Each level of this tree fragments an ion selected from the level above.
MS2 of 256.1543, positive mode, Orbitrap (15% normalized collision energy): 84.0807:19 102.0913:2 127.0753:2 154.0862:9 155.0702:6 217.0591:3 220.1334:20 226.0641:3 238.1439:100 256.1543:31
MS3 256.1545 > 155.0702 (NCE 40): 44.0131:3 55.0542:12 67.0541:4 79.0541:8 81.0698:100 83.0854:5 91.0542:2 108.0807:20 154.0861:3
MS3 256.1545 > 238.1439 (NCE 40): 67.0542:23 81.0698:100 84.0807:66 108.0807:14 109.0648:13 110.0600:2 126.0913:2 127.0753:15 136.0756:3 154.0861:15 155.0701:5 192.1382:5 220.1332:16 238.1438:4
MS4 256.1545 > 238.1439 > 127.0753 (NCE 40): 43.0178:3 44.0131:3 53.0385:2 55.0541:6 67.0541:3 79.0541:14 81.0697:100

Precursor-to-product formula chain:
C13H22NO4+ -(C5H11NO)-> C8H11O3+
C13H22NO4+ -(H2O)-> C13H20NO3+ -(C6H9NO)-> C7H11O2+
Adduct: [M+H]+
Formula: C13H21NO4
Smiles: O=C(O)C1CCCC(C(=O)NCC2(CO)CC2)C1
